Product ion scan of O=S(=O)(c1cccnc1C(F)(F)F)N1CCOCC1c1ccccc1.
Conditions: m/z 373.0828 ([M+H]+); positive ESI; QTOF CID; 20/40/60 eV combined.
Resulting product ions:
[(91.0550 : 0.17), (128.0317 : 0.27), (148.0380 : 0.21) (C6H5F3N+), (162.0924 : 1.00), (186.9985 : 0.23), (213.0133 : 0.15) (C8H6FN2O2S+), (373.0832 : 0.93) (C16H16F3N2O3S+)]
CCS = 170.0
